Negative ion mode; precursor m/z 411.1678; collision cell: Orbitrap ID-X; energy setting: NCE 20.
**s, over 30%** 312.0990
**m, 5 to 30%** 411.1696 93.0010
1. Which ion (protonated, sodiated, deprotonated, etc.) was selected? [M-H]-
2. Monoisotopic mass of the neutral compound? 412.1747
3. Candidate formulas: C20H30FN2O2PS (+0.3 ppm), C21H24N4O5 (+1.0 ppm), C18H31ClF2N2O2S (-2.9 ppm); 67 CHNOPSFCl formulas within 5 ppm
4. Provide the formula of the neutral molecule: C21H24N4O5
5. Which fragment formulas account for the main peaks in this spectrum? 312.0990 C16H14N3O4-
6. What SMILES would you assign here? O=C(Cn1cccc(-c2nc(-c3ccc(OC)c(OC)c3)no2)c1=O)NC(C)CC
7. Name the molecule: N-(BUTAN-2-YL)-2-{3-[3-(3,4-DIMETHOXYPHENYL)-1,2,4-OXADIAZOL-5-YL]-2-OXO-1,2-DIHYDROPYRIDIN-1-YL}ACETAMIDE
